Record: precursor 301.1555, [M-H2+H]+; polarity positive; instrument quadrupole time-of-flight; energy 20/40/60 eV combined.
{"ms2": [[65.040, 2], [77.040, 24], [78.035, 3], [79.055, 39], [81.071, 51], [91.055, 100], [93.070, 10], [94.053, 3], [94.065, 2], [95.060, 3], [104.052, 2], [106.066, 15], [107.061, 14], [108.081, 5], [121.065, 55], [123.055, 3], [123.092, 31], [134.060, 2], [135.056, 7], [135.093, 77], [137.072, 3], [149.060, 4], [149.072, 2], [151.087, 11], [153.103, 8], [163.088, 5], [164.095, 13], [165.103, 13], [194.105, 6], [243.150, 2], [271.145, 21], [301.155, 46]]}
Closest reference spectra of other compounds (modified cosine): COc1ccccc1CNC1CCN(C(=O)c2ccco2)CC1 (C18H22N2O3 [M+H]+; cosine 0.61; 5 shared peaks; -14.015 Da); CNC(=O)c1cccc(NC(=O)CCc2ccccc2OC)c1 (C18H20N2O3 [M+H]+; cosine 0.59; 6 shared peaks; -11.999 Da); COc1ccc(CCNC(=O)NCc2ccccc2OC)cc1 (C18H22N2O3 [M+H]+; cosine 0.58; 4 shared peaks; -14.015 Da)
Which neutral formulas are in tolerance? C9H24ClFN6O2 (+1.8 ppm), C17H22N2O3 (+2.8 ppm), C16H27ClO3 (-3.3 ppm), C17H25ClF2 (+8.6 ppm); 21 CHNOPSFCl formulas within 10 ppm
Q: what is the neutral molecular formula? C17H22N2O3
Main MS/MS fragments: 135.093 C8H11N2+, 121.065 C8H9O+, 91.055 C7H7+
Report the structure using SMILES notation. COCC1(c2noc(COc3ccccc3C)n2)CCCC1
